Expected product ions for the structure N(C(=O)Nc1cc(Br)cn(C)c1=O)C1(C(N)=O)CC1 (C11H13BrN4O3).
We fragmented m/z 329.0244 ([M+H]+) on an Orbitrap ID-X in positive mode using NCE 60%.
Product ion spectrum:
{"peaks": [
  {"moz": 228.961, "relInt": 64, "ann": "C7H6BrN2O2+"},
  {"moz": 202.981, "relInt": 62, "ann": "C6H8BrN2O+"},
  {"moz": 200.966, "relInt": 26, "ann": "C6H6BrN2O+"},
  {"moz": 187.958, "relInt": 5, "ann": "C5H5BrN2O+"},
  {"moz": 173.955, "relInt": 3, "ann": "C5H5BrNO+"},
  {"moz": 172.971, "relInt": 82, "ann": "C5H6BrN2+"},
  {"moz": 157.960, "relInt": 3, "ann": "C5H5BrN+"},
  {"moz": 150.042, "relInt": 3, "ann": "C7H6N2O2+"},
  {"moz": 145.960, "relInt": 3, "ann": "C4H5BrN+"},
  {"moz": 124.063, "relInt": 27, "ann": "C6H8N2O+"},
  {"moz": 106.053, "relInt": 2, "ann": "C6H6N2+"},
  {"moz": 101.071, "relInt": 4, "ann": "C4H9N2O+"},
  {"moz": 96.068, "relInt": 12, "ann": "C5H8N2+"},
  {"moz": 95.060, "relInt": 9, "ann": "C5H7N2+"},
  {"moz": 94.052, "relInt": 12, "ann": "C5H6N2+"},
  {"moz": 93.045, "relInt": 2, "ann": "C5H5N2+"},
  {"moz": 84.044, "relInt": 32, "ann": "C4H6NO+"},
  {"moz": 67.042, "relInt": 6, "ann": "C4H5N+"},
  {"moz": 56.049, "relInt": 100, "ann": "C3H6N+"}
]}
